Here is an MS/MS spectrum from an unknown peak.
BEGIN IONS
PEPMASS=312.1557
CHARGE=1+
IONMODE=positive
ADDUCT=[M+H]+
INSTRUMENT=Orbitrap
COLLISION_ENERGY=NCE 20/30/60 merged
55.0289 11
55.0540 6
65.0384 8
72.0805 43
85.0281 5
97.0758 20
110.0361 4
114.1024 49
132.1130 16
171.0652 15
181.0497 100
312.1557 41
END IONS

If [M+H]+ is correct, the neutral compound is 312.1557 - 1.0073 = 311.1484 Da.
15 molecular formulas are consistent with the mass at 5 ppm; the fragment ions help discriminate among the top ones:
C14H21N3O5 +1.0 ppm, 100%
C12H23F2N3O2S +1.7 ppm, 100%
C11H22FN3O6 -2.7 ppm, 56%
C9H22ClN7O3 +3.7 ppm, 90%
Parsimony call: C14H21N3O5 (+1.0 ppm, RDBE 6) beats C12H23F2N3O2S, which covers the fragments equally but needs more heteroatom kinds.
Peak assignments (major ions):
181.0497 C9H9O4+, loss of C5H13N3O
171.0652 C8H11O4+, loss of C6H11N3O
132.1130 C5H14N3O+, loss of C9H8O4
114.1024 C5H12N3+, loss of C9H10O5
97.0758 C5H9N2+, loss of C9H13NO5
Fragment-to-structure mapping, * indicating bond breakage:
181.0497 *C(=O)c1cc(OC)c(O)c(OC)c1
132.1130 *OCCCCN=C(N)N
114.1024 *CCCCN=C(N)N
Confirmed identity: Leonurine, C14H21N3O5, COc1cc(C(=O)OCCCCN=C(N)N)cc(OC)c1O
Biosynthetic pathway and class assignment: Shikimates and Phenylpropanoids; Phenolic acids (C6-C1); Simple phenolic acids
